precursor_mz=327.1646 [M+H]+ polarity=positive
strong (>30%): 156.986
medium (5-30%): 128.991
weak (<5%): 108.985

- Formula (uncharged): C17H24ClFN2O
- Proposed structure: CC1CC(C)CN(CC(C)NC(=O)c2ccc(Cl)cc2F)C1
- Instrument: Bruker timsTOF Pro 2
- Which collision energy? 60 eV
